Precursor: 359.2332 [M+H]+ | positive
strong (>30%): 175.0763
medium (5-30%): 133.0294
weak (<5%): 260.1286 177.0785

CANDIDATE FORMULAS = C12H32FN6O3P (+0.5 ppm), C21H30N2O3 (+0.8 ppm), C18H34ClF3O (+2.5 ppm), C20H35ClO3 (-4.3 ppm); 28 CHNOPSFCl formulas within 10 ppm
FORMULA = C21H30N2O3
FRAGMENTS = 260.1286 C15H18NO3+, 175.0763 C11H11O2+, 133.0294 C8H5O2+
SMILES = C1CCCCN(C(=O)CN(CC)C(=O)c2cccc3c2OCC3(C)C)C1
INSTRUMENT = Bruker timsTOF Pro 2
COLLISION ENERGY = 40 eV
CCS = 278.5
